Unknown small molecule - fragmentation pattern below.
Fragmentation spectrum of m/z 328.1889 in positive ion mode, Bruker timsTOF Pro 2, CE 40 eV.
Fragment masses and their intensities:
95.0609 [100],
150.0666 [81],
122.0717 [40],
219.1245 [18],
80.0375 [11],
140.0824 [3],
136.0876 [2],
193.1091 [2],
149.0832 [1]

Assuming [M+H]+, subtracting the adduct gives 328.1889 - 1.0073 = 327.1816 Da for the neutral.
At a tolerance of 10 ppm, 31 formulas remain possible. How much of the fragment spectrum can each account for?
C13H22FN7O2 -0.8 ppm, 100%
C14H26N5O2P -2.4 ppm, 100%
C16H21N7O +2.6 ppm, 100%
C15H25N3O5 +6.7 ppm, 100%
C13H25N7OS -7.7 ppm, 100%
The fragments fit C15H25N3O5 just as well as C16H21N7O, but the true formula is C16H21N7O (+2.6 ppm, RDBE 10).
Peak-by-peak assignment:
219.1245 C11H15N4O+, loss of C5H7N3
150.0666 C7H8N3O+, loss of C9H14N4
122.0717 C6H8N3+, loss of C10H14N4O
95.0609 C5H7N2+, loss of C11H15N5O
80.0375 C4H4N2+, loss of C12H18N5O
Here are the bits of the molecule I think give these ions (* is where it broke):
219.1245 *CCN(CC*)C(=O)c1cnc(N(C)C)cn1
150.0666 *C(=O)c1cnc(N(C)C)cn1
122.0717 *c1cnc(N(C)C)cn1
95.0609 *c1ccnc(C)n1
Output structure Cc1nccc(N2CCN(C(=O)c3cnc(N(C)C)cn3)CC2)n1, formula C16H21N7O.
